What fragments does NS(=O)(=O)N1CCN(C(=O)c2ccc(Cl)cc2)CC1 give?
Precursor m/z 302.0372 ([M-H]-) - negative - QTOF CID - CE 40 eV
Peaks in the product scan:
strong (>30%): 223.064 [C11H12ClN2O-] 111.001 [C6H4Cl-] 77.966 [NO2S-]
medium (5-30%): 180.022 [C9H7ClNO-] 154.007 153.012 [C8H6ClO-] 94.992 [H3N2O2S-] 79.981 [H2NO2S-] 78.974 [HNO2S-]
weak (<5%): 180.029 153.014 121.009
Ion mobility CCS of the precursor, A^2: 171.5
